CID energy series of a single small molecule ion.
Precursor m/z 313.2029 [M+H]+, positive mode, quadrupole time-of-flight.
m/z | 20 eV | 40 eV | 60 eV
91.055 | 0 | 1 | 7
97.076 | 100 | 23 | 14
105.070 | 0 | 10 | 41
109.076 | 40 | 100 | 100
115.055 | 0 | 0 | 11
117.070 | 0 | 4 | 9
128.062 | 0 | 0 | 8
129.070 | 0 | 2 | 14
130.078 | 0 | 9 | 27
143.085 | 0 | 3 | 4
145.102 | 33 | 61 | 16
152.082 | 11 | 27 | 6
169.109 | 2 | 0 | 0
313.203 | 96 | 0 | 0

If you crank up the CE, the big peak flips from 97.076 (C5H9N2+) to 109.076 (C6H9N2+).
Fragments	152.082 C7H10N3O+; 145.102 C11H13+; 130.078 C10H10+; 129.070 C10H9+; 115.055 C9H7+; 109.076 C6H9N2+; 105.070 C8H9+; 97.076 C5H9N2+
Formula	C18H24N4O
Smiles	C1(C)Cc2ccc(C)cc2C1NC(=O)NCc1cnn(C)c1C
